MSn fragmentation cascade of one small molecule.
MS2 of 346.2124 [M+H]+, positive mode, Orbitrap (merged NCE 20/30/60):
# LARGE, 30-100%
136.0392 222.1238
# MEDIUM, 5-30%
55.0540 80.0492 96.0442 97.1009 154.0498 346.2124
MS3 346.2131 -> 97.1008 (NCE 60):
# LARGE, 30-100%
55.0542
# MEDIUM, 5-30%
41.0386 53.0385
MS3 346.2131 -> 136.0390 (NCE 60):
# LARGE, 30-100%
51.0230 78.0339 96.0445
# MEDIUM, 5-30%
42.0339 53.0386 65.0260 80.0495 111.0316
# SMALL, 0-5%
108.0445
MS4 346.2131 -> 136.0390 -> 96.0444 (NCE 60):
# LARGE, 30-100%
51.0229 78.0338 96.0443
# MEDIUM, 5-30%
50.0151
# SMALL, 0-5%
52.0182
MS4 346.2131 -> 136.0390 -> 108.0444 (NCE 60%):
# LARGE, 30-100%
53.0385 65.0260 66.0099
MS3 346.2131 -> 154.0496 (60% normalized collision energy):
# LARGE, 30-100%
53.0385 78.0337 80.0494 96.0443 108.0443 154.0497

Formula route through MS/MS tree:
C19H28N3O3+ -(C12H15N3O3)-> C7H13+
C19H28N3O3+ -(C12H22N2O)-> C7H6NO2+ -(C2O)-> C5H6NO+
C19H28N3O3+ -(C12H22N2O)-> C7H6NO2+ -(CO)-> C6H6NO+
- Suggest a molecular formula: C19H27N3O3
- Annotation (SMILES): COc1ncccc1C(=O)N1CCN(C(=O)CC2CCCCC2)CC1
